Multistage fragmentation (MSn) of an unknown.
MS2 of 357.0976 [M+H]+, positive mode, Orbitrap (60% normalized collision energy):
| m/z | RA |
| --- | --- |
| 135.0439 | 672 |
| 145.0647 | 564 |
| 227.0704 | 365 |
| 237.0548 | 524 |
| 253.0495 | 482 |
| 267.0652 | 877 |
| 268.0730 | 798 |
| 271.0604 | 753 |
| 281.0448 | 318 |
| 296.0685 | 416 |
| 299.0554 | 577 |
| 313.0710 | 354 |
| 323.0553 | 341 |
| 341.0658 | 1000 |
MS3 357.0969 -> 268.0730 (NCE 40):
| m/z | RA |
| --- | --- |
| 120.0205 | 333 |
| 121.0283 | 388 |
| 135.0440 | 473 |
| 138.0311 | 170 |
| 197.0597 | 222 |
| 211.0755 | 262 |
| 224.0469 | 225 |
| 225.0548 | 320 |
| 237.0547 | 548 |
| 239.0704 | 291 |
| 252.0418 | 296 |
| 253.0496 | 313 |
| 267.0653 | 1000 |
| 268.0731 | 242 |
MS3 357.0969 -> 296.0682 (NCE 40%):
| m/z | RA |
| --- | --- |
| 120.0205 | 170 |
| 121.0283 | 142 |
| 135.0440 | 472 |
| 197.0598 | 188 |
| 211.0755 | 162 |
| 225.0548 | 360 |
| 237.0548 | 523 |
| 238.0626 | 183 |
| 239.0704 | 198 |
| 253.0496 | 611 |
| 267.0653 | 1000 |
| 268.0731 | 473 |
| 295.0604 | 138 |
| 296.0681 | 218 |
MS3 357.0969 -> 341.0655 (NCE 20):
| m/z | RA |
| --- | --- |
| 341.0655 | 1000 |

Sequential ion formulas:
C19H17O7+ -(C3H5O3)-> C16H12O4+
C19H17O7+ -(C2H5O2)-> C17H12O5+
C19H17O7+ -(CH4)-> C18H13O7+
Formula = C19H16O7
Smiles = COc1ccc(-c2oc3cc4c(c(OC)c3c(=O)c2OC)OCO4)cc1
